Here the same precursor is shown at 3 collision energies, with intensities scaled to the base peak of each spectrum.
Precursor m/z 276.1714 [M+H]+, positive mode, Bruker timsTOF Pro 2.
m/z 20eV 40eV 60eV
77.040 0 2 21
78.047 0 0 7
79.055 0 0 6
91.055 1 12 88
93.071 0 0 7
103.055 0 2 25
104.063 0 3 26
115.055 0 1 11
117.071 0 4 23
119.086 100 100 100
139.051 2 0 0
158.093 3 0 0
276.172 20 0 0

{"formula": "C15H21N3O2", "smiles": "Cc1ccc(CN2CC(C(N)=O)C(C(N)=O)C2)c(C)c1"}
